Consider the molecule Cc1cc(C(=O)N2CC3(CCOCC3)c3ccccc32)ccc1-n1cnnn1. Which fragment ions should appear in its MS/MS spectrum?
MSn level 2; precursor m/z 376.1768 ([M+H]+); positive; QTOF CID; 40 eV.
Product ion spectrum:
MAJOR (over 30%) | 159.0565, 131.0615
MODERATE (5 to 30%) | 104.0510 [C7H6N+], 144.0813 [C10H10N+], 118.0414
MINOR (up to 5%) | 160.0745, 132.0462 [C8H6NO+]
